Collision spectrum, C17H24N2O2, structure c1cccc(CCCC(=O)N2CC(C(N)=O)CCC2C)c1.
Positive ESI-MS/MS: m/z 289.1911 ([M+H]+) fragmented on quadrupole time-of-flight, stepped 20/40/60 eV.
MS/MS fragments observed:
big peaks, 30-100%: [143.1183 [C7H15N2O+], 98.0968 [C6H12N+], 91.0546 [C7H7+], 126.0916 [C7H12NO+], 272.1650 [C17H22NO2+], 289.1915 [C17H25N2O2+], 147.0809 [C10H11O+], 129.0700 [C10H9+]]
